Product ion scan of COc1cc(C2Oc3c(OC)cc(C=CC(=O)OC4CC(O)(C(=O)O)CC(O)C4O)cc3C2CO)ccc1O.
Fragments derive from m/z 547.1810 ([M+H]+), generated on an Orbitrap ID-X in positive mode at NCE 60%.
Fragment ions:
moderate at m/z 234.067 [C16H10O2+].
major at m/z 137.060 [C8H9O2+]; 201.055 [C12H9O3+]; 262.063 [C17H10O3+]; 277.086 [C18H13O3+]; 290.058 [C18H10O4+].
